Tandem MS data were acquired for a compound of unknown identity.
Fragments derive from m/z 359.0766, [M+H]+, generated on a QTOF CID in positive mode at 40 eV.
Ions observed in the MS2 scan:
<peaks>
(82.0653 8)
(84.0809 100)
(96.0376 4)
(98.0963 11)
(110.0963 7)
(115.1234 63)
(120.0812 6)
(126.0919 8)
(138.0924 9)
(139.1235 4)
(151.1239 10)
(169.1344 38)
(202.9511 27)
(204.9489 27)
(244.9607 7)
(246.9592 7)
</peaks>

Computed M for [M+H]+: 359.0766 - 1.0073 = 358.0693
The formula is C15H20BrFN2O2 (+0.3 ppm, RDBE 6).
Identify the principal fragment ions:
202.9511 C7H5BrFO+, loss of C8H16N2O
169.1344 C9H17N2O+, loss of C6H4BrFO
126.0919 C7H12NO+, loss of C8H9BrFNO
115.1234 C6H15N2+, loss of C9H6BrFO2
98.0963 C6H12N+, loss of C9H9BrFNO2
84.0809 C5H10N+, loss of C10H11BrFNO2
82.0653 C5H8N+, loss of C10H13BrFNO2
Fragment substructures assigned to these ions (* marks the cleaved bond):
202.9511 *COc1ccc(Br)cc1F
169.1344 *CCC(=O)N1CCC(CNC)C1
115.1234 *N1CCC(CNC)C1
98.0963 *CCC(C*)CNC
Note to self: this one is O(CCC(=O)N1CCC(CNC)C1)c1ccc(Br)cc1F, C15H20BrFN2O2.
